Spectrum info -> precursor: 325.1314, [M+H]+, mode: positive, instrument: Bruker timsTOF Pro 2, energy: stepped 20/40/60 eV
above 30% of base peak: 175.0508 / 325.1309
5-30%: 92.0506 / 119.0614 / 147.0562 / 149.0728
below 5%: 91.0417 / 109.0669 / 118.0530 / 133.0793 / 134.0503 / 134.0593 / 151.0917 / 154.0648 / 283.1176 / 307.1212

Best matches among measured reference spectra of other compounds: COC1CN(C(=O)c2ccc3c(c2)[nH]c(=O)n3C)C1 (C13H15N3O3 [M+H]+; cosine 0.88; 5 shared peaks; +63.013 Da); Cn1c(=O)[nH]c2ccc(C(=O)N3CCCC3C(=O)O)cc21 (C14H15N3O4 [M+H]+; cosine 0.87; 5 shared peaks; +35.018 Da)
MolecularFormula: C17H16N4O3
Which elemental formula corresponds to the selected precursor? C17H17N4O3+
Assigned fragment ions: 175.0508 C9H7N2O2+, 149.0728 C8H9N2O+, 147.0562 C8H7N2O+, 119.0614 C7H7N2+, 92.0506 C6H6N+
What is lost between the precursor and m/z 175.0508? C8H10N2O
Equivalents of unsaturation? 12
What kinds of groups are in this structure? amide; benzene ring; imidazole
Suggested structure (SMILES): CC(=O)Nc1cccc(NC(=O)c2ccc3c(c2)[nH]c(=O)n3C)c1
